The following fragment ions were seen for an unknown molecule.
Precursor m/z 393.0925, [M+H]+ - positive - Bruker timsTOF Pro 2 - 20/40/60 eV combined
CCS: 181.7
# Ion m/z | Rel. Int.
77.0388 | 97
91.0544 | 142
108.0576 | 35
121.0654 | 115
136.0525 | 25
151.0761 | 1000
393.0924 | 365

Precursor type [M+H]+; M(neutral) = 393.0925 - 1.0073 = 392.0852 Da.
Elemental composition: C17H21BrN4O2, +1.1 ppm, RDBE 9.
Top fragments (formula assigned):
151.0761 C9H11O2+, loss of C8H11BrN4
121.0654 C8H9O+, loss of C9H13BrN4O
108.0576 C5H6N3+, loss of C12H16BrNO2
91.0544 C7H7+, loss of C10H15BrN4O2; benzyl/tropylium
77.0388 C6H5+, loss of C11H17BrN4O2; phenyl
Substructure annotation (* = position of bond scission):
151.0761 *Cc1cc(OC)cc(OC)c1
Pretty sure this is COc1cc(CN2CCC(Nc3ncc(Br)cn3)C2)cc(OC)c1 - formula checks out as C17H21BrN4O2.
Closely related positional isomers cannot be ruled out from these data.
